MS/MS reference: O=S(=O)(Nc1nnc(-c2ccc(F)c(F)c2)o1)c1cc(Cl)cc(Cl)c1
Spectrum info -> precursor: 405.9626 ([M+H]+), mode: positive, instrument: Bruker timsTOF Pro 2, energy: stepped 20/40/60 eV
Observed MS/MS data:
108.985 21
144.961 100
154.034 38
172.967 19
197.040 41
208.923 25
405.964 61
CCS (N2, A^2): 189.3
